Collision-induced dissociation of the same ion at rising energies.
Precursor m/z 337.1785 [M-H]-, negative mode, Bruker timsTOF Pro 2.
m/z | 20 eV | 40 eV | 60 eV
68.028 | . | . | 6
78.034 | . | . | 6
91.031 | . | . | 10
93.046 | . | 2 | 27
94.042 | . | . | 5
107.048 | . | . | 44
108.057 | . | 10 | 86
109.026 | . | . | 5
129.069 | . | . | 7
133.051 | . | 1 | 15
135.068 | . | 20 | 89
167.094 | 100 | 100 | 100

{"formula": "C18H22N6O", "name": "4-[(3S,4S)-4-methoxy-1-{[5-(3-methylphenyl)-1H-pyrazol-4-yl]methyl}pyrrolidin-3-yl]-1H-1,2,3-triazole", "smiles": "COC1CN(Cc2cn[nH]c2-c2cccc(C)c2)CC1c1c[nH]nn1"}
